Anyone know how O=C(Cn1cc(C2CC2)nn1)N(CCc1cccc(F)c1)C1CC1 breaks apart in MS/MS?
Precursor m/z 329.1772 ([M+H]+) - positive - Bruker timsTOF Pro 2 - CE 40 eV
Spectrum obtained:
strong (>30%): 103.055 [C8H7+] 123.061 [C8H8F+]
medium (5-30%): 70.065 [C4H8N+] 77.039 [C6H5+] 109.045 [C7H6F+] 135.061 [C9H8F+] 147.060 [C10H8F+] 150.070 [C9H9FN+] 192.119 [C12H15FN+]
weak (<5%): 98.060 [C5H8NO+] 115.055 163.085
